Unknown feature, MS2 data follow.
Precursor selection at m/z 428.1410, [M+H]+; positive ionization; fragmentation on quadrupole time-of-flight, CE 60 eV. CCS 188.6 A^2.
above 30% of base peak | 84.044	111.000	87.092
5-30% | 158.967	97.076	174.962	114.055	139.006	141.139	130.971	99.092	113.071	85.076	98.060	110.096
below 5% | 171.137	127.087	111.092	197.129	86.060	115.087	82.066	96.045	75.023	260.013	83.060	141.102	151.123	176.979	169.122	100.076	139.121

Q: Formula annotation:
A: C19H26ClN3O4S
Q: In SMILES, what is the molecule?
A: C1CC1CN1CCN(C(=O)C2CN(S(=O)(=O)c3ccccc3Cl)CCO2)CC1
Q: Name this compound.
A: 4-(2-chlorobenzenesulfonyl)-2-[4-(cyclopropylmethyl)piperazine-1-carbonyl]morpholine
